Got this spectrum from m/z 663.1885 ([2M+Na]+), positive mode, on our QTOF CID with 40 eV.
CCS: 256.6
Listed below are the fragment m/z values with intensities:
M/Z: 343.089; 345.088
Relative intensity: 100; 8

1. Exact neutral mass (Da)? 320.0995
2. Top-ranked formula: C16H17FN2O2S
